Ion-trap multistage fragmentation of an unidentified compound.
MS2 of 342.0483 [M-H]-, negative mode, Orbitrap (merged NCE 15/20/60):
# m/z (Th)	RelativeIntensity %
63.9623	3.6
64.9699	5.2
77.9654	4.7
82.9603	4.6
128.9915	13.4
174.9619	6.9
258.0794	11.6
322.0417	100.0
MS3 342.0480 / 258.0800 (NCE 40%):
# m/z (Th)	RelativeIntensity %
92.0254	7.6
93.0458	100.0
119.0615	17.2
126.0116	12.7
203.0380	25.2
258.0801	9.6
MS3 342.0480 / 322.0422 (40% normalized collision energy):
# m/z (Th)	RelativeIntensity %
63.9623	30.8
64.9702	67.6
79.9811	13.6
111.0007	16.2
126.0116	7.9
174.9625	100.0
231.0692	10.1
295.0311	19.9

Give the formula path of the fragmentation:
C14H14ClFN3O2S-, minus FH gives C14H13ClN3O2S-
FORMULA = C14H15ClFN3O2S
SMILES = O=S(=O)(c1cc(Cl)ccc1F)N1CCCC(c2ncc[nH]2)C1
NAME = 1-(5-chloro-2-fluorobenzenesulfonyl)-3-(1H-imidazol-2-yl)piperidine
